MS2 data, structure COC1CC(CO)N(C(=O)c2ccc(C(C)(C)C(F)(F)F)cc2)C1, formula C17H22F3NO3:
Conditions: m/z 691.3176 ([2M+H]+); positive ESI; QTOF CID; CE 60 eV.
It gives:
30-100%	215.0683 [C11H10F3O+]
5-30%	82.0657 [C5H8N+] 114.0922 [C6H12NO+] 328.1517 [C17H21F3NO2+]
